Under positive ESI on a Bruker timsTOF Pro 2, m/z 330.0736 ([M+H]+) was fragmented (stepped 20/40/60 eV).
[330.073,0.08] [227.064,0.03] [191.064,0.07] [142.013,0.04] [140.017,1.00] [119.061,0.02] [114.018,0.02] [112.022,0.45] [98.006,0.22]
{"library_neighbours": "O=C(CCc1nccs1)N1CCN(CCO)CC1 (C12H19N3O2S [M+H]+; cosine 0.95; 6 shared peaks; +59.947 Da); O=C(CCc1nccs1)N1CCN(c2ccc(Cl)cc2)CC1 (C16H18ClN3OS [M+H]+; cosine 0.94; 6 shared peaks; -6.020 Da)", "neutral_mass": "329.0657", "formula": "C16H15N3OS2", "precursor_ion": "C16H16N3OS2+", "groups": "amide; benzene ring; thiazole", "smiles": "s1cc(C)nc1-c1ccc(NC(=O)CCc2nccs2)cc1"}
